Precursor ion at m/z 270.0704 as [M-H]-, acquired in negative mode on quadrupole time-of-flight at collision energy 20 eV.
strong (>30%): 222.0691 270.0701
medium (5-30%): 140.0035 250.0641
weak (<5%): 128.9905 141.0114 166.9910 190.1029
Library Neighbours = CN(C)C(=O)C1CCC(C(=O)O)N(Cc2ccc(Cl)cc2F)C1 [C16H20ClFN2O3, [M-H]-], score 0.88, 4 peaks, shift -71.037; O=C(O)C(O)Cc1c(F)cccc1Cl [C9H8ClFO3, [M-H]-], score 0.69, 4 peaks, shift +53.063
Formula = C13H15ClFNO2
Fragments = 250.0641 C13H13ClNO2-; 222.0691 C12H13ClNO-
Smiles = O=C(O)C1CCCCN1Cc1ccc(Cl)cc1F
Name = 1-[(4-chloro-2-fluorophenyl)methyl]piperidine-2-carboxylic acid
